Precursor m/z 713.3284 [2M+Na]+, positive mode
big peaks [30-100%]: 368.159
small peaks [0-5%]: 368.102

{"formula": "C18H23N3O4", "instrument": "Bruker timsTOF Pro 2", "collision_energy": "20 eV", "ccs": "262.6"}
